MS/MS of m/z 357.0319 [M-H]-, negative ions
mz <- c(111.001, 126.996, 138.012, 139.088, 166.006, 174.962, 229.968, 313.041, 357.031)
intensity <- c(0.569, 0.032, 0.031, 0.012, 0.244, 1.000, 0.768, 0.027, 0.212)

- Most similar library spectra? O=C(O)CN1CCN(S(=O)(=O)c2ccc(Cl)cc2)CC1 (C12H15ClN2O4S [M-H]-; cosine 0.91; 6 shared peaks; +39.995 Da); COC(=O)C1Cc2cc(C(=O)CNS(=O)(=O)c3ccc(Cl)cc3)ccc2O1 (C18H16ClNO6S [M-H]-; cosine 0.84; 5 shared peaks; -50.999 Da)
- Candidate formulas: C14H15ClN2O5S (+0.4 ppm), C8H7F5N8OS (+2.3 ppm), C12H20ClO6PS (-4.2 ppm), C18H12F2N2S2 (-5.1 ppm), C17H11ClN2O5 (+9.9 ppm); 162 CHNOPSFCl formulas within 10 ppm
- Elemental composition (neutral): C14H15ClN2O5S
- Determine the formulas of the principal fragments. 229.968 C8H5ClNO3S-; 174.962 C6H4ClO2S-; 126.996 C6H4ClO-; 111.001 C6H4Cl-
- SMILES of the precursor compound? O=C(O)c1ccc(S(=O)(=O)N2CC(=O)N(CC3CC3)C2)c(Cl)c1
- Library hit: 3-chloro-4-{[3-(cyclopropylmethyl)-4-oxoimidazolidin-1-yl]sulfonyl}benzoic acid
- MS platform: Bruker timsTOF Pro 2
- Collision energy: 20/40/60 eV combined
- Collision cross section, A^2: 177.2
